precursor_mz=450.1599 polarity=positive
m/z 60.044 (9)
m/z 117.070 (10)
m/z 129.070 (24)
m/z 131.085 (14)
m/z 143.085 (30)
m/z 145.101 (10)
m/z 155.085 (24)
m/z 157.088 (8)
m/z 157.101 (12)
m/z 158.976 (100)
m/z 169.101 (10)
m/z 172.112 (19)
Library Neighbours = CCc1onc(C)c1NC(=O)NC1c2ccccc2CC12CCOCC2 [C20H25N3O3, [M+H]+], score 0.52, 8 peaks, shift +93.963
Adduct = [M+H]+
Formula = C24H29Cl2NO3
Smiles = CC1c2cccc(CCC(C)(C)O)c2CC(CO)N1C(=O)Cc1c(Cl)cccc1Cl
Name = Mevidalen
Instrument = Orbitrap ID-X
Collision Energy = 60% (normalized)
